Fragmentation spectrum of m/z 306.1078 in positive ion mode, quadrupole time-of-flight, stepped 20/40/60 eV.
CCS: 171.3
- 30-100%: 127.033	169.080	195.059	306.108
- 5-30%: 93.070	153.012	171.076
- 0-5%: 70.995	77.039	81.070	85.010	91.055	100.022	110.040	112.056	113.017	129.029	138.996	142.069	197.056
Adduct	[M+H]+
Neutral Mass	305.0998
Precursor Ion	C15H17FN3OS+
Fragments	195.059 C9H11N2OS+; 169.080 C8H13N2S+; 127.033 C5H7N2S+
Diagnostic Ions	77.039 = phenyl
Formula	C15H16FN3OS
Rdbe	9
Smiles	CC1CCc2nc(NC(=O)Nc3ccccc3F)sc2C1
